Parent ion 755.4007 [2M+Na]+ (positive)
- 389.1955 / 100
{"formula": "C21H26N4O2", "fragments": "389.1955 C21H26N4NaO2+", "instrument": "Bruker timsTOF Pro 2", "collision_energy": "20 eV", "ccs": "262.7"}
